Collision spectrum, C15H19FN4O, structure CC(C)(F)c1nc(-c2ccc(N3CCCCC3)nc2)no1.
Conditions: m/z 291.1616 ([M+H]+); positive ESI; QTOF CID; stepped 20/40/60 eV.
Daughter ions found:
#mz|RA
132.056|14
147.067|4
148.052|7
186.103|3
188.119|17
203.130|4
204.113|6
235.100|8
261.115|4
271.156|6
289.146|7
291.162|100
